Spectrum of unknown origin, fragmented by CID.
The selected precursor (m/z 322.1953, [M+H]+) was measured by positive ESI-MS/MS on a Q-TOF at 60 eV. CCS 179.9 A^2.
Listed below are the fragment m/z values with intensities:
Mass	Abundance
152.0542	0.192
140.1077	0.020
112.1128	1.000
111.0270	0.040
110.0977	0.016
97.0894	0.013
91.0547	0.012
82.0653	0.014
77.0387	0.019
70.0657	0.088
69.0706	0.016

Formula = C17H27N3OS
Groups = amide, tertiary amine, piperidine, thiazole
Smiles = CC1CCN(CC(=O)N(C)Cc2nc3c(s2)CCCC3)CC1
